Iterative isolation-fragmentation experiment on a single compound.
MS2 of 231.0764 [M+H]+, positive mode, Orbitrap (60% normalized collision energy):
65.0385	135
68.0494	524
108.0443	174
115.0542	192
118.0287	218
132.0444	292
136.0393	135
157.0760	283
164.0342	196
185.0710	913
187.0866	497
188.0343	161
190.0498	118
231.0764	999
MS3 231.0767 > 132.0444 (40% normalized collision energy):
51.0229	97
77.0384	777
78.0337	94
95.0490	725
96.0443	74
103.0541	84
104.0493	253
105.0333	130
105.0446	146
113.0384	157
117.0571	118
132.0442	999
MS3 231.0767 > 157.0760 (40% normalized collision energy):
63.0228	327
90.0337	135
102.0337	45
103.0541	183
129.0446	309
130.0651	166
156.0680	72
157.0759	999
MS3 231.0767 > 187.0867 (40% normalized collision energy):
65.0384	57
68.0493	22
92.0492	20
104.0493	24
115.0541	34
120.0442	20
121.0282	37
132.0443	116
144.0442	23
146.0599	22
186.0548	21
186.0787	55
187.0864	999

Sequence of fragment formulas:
C12H11N2O3+ -(C2H2O3)-> C10H9N2+
C12H11N2O3+ -(CO2)-> C11H11N2O+
- Deduce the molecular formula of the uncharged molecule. C12H10N2O3
- In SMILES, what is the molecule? O=C(O)c1ccc2c(=O)n3c(nc2c1)CCC3
